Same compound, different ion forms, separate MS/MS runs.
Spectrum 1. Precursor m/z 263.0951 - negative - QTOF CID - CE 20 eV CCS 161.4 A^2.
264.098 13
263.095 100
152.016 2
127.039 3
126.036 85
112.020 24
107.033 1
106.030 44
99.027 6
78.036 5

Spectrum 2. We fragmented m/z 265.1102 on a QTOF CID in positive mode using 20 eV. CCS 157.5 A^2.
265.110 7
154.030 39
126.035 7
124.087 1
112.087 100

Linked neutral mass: 264.1024 from 263.0951 as [M-H]-; 264.1029 from 265.1102 as [M+H]+
FORMULA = C12H13FN4O2
FRAGMENTS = from the [M-H]- precursor, 126.036 C6H5FNO-, 112.020 C5H3FNO-, 106.030 C6H4NO-
SMILES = Cn1nc(C)cc1NC(=O)Cn1cc(F)ccc1=O
NAME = N-(1,3-dimethyl-1H-pyrazol-5-yl)-2-(5-fluoro-2-oxo-1,2-dihydropyridin-1-yl)acetamide
